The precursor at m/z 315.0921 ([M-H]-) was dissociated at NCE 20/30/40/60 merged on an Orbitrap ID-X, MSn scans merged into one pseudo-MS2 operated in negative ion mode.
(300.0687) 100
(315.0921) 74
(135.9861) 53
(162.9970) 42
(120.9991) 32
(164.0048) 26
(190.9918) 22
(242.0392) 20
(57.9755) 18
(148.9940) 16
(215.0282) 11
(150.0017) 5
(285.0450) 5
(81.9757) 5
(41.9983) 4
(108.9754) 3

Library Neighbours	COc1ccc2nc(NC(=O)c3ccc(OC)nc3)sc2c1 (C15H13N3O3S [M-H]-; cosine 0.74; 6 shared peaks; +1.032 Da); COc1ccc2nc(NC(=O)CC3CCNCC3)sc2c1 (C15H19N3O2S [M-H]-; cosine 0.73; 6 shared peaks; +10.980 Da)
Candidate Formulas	C15H16N4O2S (-0.1 ppm), C15H22ClO3P (-0.4 ppm), C16H22Cl2O2 (-1.0 ppm), C11H19ClF2N2O4 (-2.4 ppm); 29 CHNOPSFCl formulas within 5 ppm
Formula	C15H16N4O2S
Fragments	300.0687 C14H12N4O2S-; 162.9970 C7H3N2OS-; 120.9991 C6H3NS-
Smiles	CCn1nc(C)cc1C(=O)Nc1nc2ccc(OC)cc2s1
